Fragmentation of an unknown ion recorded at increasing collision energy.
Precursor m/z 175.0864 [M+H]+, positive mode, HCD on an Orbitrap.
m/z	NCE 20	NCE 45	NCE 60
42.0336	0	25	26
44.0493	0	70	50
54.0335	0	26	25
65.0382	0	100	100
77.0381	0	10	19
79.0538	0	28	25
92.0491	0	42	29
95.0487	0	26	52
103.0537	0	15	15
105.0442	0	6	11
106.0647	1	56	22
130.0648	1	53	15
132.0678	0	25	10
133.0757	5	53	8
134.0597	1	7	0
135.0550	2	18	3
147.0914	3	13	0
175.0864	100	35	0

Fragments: 147.0914 C9H11N2+; 133.0757 C8H9N2+; 132.0678 C8H8N2+; 130.0648 C9H8N+; 106.0647 C7H8N+; 92.0491 C6H6N+; 79.0538 C6H7+; 77.0381 C6H5+
Formula: C10H10N2O
Class: Azolines / Pyrazolines
Smiles: CC1=NN(c2ccccc2)C(=O)C1
Name: edaravone
